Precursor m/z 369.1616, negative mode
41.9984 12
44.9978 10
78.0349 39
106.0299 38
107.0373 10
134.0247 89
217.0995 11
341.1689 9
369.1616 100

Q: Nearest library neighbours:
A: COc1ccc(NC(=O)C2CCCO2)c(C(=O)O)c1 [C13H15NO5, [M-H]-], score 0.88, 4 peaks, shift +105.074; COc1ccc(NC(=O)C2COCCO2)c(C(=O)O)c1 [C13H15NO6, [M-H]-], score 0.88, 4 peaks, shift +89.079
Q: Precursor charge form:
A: [M-H]-
Q: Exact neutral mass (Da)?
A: 370.1693
Q: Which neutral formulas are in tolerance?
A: C21H23FN2O3 (-1.1 ppm), C13H25ClF2N6O2 (-1.8 ppm), C24H22N2O2 (+2.0 ppm), C21H26ClF3 (+3.7 ppm), C18H24F2N2O4 (-4.2 ppm); 37 CHNOPSFCl formulas within 5 ppm
Q: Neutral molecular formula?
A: C21H23FN2O3
Q: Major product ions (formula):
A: 134.0247 C7H4NO2-; 106.0299 C6H4NO-; 78.0349 C5H4N-; 44.9978 CHO2-; 41.9984 CNO-
Q: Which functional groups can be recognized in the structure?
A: amide, tertiary amine, benzene ring, piperidine, aryl fluoride
Q: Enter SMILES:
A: C1CN(C(C)c2ccccc2F)CCC1C(=O)Nc1ccc2c(c1)OCO2
Q: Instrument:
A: Orbitrap ID-X, MSn scans merged into one pseudo-MS2
Q: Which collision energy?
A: merged NCE 20/40/45/60
